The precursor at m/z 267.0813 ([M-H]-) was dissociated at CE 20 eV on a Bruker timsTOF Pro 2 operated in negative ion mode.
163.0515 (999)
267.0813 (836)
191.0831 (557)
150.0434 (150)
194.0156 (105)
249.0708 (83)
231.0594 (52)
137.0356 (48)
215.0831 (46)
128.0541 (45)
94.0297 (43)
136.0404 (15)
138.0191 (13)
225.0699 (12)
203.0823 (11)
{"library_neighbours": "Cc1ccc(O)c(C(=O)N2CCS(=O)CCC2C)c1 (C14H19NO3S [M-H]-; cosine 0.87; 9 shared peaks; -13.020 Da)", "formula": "C12H16N2O3S", "fragments": "191.0831 C10H11N2O2-; 163.0515 C8H7N2O2-; 150.0434 C7H6N2O2-", "name": "4-(3-hydroxypyridine-2-carbonyl)-6-methyl-1lambda4,4-thiazepan-1-one", "smiles": "CC1CN(C(=O)c2ncccc2O)CCS(=O)C1"}
